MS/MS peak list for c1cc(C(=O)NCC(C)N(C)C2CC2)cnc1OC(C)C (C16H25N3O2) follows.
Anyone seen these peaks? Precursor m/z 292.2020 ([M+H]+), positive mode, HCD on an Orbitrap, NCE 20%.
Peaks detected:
data = [
    (109.0762,17,"C6H9N2+"),
    (122.0243,3,"C6H4NO2+"),
    (135.0556,4,"C7H7N2O+"),
    (152.0820,9),
    (158.1541,3),
    (179.0818,46,"C9H11N2O2+"),
    (221.1288,100,"C12H17N2O2+"),
    (292.2025,30,"C16H26N3O2+")
]
